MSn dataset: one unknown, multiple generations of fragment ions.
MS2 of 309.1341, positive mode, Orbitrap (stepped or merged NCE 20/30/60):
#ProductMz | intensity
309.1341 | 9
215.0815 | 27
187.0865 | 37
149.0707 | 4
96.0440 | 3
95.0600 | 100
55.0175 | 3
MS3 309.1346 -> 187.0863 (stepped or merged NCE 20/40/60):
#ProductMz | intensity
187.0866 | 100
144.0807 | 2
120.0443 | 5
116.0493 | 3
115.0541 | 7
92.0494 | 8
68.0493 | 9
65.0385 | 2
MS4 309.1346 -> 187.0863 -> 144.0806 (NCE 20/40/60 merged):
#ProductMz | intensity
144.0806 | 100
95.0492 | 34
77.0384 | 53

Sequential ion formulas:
C17H17N4O2+ -(C6H6N2O)-> C11H11N2O+ -(CHNO)-> C10H10N+
{"adduct": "[M+H]+", "formula": "C17H16N4O2", "smiles": "O=C(CCCc1nc(=O)c2ccccc2[nH]1)Nc1ccncc1"}
